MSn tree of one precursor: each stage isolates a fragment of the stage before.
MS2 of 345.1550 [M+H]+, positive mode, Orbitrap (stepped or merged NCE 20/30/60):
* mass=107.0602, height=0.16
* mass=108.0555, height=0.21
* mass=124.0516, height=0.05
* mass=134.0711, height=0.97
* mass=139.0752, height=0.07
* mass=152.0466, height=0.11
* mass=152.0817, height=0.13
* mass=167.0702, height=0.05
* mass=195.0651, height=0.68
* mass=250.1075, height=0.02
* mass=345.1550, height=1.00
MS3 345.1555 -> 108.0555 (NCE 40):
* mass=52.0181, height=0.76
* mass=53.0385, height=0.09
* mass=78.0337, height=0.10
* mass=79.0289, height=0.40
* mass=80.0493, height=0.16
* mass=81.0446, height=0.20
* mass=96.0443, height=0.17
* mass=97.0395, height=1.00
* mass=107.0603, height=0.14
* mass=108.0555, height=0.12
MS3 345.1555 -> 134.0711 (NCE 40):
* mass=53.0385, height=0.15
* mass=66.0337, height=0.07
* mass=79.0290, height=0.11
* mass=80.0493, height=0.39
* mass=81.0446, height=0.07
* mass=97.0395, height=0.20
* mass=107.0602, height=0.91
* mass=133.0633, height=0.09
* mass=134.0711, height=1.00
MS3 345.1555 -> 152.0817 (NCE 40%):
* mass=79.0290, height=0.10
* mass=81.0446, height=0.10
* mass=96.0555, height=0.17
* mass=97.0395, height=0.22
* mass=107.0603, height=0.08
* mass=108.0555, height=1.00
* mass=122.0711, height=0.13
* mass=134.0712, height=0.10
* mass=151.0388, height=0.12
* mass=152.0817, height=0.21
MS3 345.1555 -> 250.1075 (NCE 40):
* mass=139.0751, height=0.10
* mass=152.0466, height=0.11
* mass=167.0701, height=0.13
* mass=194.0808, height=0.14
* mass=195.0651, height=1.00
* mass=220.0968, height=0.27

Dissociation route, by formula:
C17H21N4O4+ -(C12H15NO4)-> C5H6N3+
C17H21N4O4+ -(C10H13NO4)-> C7H8N3+
C17H21N4O4+ -(C4H5N3)-> C13H16NO4+
{"formula": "C17H20N4O4", "smiles": "COc1cc(C(=O)NC2CN(c3cnccn3)C2)cc(OC)c1OC"}
